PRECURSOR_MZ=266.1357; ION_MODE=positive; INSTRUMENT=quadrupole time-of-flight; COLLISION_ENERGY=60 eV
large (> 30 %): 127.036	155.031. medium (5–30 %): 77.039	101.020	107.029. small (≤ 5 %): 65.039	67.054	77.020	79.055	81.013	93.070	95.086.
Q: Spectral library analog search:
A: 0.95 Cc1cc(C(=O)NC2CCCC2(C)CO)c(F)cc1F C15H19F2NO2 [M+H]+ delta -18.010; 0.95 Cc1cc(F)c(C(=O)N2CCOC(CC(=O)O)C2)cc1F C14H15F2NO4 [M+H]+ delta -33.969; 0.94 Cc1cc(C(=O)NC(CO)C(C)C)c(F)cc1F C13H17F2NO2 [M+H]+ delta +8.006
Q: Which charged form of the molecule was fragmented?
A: [M+H-H2O]+
Q: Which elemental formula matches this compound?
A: C15H19F2NO2
Q: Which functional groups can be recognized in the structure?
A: amide, alcohol, benzene ring, aryl fluoride
Q: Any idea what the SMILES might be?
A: Cc1cc(C(=O)NCC2CCCC(O)C2)c(F)cc1F
